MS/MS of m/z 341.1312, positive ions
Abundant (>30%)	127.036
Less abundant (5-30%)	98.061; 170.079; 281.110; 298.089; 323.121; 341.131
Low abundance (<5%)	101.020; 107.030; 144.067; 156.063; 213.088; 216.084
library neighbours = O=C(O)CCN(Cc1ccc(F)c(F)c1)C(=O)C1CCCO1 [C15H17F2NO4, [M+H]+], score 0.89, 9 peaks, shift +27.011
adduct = [M+H]+
formula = C16H18F2N2O4
fragments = 323.121 C16H17F2N2O3+; 298.089 C14H14F2NO4+; 281.110 C14H15F2N2O2+; 170.079 C9H10F2N+; 127.036 C7H5F2+
neutral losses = H2O (water) to 323.121; C2H4O2 (acetic acid) to 281.110
rdbe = 8
smiles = CN1CC(C(=O)N(CCC(=O)O)Cc2ccc(F)c(F)c2)CC1=O
instrument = Bruker timsTOF Pro 2
collision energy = stepped 20/40/60 eV
ccs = 177.1
